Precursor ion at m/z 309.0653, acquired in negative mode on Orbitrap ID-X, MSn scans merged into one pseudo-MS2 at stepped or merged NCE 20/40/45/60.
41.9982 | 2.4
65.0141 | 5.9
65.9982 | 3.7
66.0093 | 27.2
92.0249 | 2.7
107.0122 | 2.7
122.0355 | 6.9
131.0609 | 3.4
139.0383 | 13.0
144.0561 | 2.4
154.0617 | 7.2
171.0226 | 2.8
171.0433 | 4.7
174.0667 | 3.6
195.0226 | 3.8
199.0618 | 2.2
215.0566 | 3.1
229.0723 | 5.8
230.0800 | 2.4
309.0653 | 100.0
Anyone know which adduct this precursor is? [M-H]-. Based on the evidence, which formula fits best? C12H14N4O4S. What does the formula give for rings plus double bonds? 8. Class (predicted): Benzenesulfonamides. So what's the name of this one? sulfadimethoxine. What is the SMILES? COc1cc(NS(=O)(=O)c2ccc(N)cc2)nc(OC)n1.
